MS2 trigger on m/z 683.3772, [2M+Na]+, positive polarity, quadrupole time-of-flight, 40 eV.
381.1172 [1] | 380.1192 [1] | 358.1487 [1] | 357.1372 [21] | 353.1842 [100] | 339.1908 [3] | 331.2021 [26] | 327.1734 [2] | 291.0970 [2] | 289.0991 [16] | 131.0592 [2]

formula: C19H26N2O3
fragments: 353.1842 C19H26N2NaO3+
groups: amide; tertiary amine; benzene ring; morpholine; pyrrolidine
smiles: CC1(c2ccccc2)CN(C(=O)C2CN3CCCC3CO2)CCO1
